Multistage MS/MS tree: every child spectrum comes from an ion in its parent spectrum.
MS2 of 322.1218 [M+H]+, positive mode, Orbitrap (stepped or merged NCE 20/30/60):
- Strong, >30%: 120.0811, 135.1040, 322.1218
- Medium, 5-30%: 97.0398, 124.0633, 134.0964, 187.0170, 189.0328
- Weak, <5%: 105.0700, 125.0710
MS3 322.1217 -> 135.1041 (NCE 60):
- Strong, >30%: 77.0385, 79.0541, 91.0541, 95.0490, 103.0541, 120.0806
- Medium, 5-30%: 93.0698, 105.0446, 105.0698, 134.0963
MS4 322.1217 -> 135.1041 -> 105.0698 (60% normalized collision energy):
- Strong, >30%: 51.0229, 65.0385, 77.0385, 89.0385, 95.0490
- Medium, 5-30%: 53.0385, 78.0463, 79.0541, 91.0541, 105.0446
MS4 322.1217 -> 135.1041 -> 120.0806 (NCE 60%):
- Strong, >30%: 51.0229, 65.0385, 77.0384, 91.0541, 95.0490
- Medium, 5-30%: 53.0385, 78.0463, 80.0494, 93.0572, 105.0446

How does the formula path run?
C15H20N3O3S+ -(C6H7N2O3S)-> C9H13N+ -(CH4N)-> C8H9+
C15H20N3O3S+ -(C6H7N2O3S)-> C9H13N+ -(CH3)-> C8H10N+
FORMULA	C15H19N3O3S
SMILES	Cc1cccc(N(C)S(=O)(=O)c2cnn3c2OCCC3)c1C
NAME	N-(2,3-dimethylphenyl)-N-methyl-5H,6H,7H-pyrazolo[3,2-b][1,3]oxazine-3-sulfonamide
